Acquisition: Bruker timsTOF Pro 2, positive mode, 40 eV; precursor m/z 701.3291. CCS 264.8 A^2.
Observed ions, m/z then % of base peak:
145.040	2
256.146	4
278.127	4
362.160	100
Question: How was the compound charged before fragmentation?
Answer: [2M+Na]+
Question: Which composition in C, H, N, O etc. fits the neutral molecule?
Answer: C18H21N5O2
Question: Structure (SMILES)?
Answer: Cc1nc(C2(NC(=O)c3cc4cccn4cn3)CCCCCC2)no1
